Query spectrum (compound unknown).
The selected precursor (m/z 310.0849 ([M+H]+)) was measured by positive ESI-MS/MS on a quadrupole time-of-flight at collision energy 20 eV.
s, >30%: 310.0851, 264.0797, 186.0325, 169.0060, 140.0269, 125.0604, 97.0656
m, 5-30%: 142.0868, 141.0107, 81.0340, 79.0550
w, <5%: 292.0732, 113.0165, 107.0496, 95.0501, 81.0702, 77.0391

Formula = C15H16ClNO4
Smiles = c1cc(C(NC(=O)C2CC3CCC2O3)C(=O)O)ccc1Cl
